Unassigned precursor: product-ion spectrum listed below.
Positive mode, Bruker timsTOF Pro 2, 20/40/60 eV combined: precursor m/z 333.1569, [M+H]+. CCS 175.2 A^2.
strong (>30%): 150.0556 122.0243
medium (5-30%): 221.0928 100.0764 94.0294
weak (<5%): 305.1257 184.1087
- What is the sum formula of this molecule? C16H20N4O4
- In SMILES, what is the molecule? CCOc1ncccc1C(=O)N1CCOC(C)C1c1nc(C)no1
